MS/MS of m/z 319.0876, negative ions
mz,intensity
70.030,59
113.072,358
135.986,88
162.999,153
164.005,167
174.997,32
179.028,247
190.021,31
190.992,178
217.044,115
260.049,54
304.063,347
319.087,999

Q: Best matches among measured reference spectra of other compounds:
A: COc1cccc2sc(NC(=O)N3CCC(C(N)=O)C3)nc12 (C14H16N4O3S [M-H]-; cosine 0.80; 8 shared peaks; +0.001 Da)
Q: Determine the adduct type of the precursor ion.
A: [M-H]-
Q: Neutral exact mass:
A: 320.0943
Q: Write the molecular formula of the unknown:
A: C14H16N4O3S
Q: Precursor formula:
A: C14H15N4O3S-
Q: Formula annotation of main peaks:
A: 304.063 C13H12N4O3S-, 217.044 C11H9N2OS-, 190.992 C8H3N2O2S-, 179.028 C8H7N2OS-, 164.005 C7H4N2OS-, 162.999 C7H3N2OS-, 113.072 C5H9N2O-, 70.030 C3H4NO-
Q: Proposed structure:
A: COc1ccc2nc(NC(=O)N3CCC(C(N)=O)C3)sc2c1
Q: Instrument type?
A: Bruker timsTOF Pro 2
Q: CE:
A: 20/40/60 eV combined
Q: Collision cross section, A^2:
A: 177.3
